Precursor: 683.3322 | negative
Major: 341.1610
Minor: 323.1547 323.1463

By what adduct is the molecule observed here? [2M-H]-. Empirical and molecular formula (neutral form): C18H22N4O3. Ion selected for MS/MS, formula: C36H43N8O6-. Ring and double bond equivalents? 10. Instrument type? Bruker timsTOF Pro 2. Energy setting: stepped 20/40/60 eV. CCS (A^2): 257.5.
